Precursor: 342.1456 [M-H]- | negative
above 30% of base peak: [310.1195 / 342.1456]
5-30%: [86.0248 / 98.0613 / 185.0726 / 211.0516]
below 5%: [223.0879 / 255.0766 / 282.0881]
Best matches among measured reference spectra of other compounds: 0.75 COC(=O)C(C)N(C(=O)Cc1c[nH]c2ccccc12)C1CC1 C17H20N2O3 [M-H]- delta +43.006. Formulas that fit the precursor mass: C18H21N3O4 (-1.0 ppm), C19H17N7 (-4.9 ppm), C18H21F4NO (-8.9 ppm); 52 CHNOPSFCl formulas within 10 ppm. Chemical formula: C18H21N3O4. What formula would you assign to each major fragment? 310.1195 C17H16N3O3-; 185.0726 C11H9N2O-; 98.0613 C5H8NO-. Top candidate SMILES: COCC1COCCN1C(=O)Nc1ccnc(Oc2ccccc2)c1. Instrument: Bruker timsTOF Pro 2. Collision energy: 20 eV. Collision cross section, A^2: 189.9.
